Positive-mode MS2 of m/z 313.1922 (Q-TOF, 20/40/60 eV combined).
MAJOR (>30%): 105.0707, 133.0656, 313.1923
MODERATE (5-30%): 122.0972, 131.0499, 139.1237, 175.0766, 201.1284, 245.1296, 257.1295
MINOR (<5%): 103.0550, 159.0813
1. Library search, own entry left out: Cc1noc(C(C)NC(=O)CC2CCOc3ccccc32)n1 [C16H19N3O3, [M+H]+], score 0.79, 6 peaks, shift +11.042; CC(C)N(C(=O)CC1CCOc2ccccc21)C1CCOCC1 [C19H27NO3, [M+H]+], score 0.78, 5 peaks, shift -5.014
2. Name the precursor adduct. [M+H]+
3. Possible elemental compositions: C16H25FN2O3 (0.0 ppm), C13H30Cl2N4 (+0.5 ppm), C19H24N2O2 (+3.7 ppm), C11H28N4O4S (+5.8 ppm), C24H24 (-9.2 ppm); 25 CHNOPSFCl formulas within 10 ppm
4. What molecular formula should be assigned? C19H24N2O2
5. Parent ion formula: C19H25N2O2+
6. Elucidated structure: CC(C1CC1)N(CCC#N)C(=O)CC1CCOc2ccccc21
